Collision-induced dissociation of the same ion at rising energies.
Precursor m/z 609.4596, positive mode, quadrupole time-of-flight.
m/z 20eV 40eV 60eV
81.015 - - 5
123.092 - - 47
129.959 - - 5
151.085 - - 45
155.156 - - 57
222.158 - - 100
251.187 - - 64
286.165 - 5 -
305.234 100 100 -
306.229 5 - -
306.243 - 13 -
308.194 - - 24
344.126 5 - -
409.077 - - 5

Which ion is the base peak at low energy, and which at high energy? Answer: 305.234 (C17H29N4O+) and 222.158 (C12H20N3O+), respectively.
Which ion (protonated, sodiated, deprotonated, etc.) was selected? [2M+H]+. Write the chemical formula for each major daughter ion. 305.234 C17H29N4O+; 251.187 C13H23N4O+; 222.158 C12H20N3O+; 151.085 C8H11N2O+; 123.092 C7H11N2+. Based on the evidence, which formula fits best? C17H28N4O. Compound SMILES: CC(C(=O)N1CCC(NC2CCC2)CC1)c1c(C)n[nH]c1C.
